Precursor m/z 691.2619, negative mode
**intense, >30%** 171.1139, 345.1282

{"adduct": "[2M-H]-", "formula": "C18H22N2O3S", "fragments": "171.1139 C8H15N2O2-", "smiles": "CN(CC(=O)O)C1CCN(C(=O)Cc2csc3ccccc23)CC1", "name": "2-({1-[2-(1-benzothiophen-3-yl)acetyl]piperidin-4-yl}(methyl)amino)acetic acid", "instrument": "Bruker timsTOF Pro 2", "collision_energy": "40 eV", "ccs": "267.1"}
